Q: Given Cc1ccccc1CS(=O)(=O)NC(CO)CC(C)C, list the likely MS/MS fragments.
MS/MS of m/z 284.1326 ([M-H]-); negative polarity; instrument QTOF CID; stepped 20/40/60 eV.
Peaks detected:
ProductMz  I(rel)
63.963  29.9
64.971  17.5
114.093  4.8
116.108  8.2
132.049  40.7
148.044  27.3
162.059  5.9
179.061  3.6
180.070  36.0
184.043  3.6
284.133  100.0
CCS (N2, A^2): 165.4
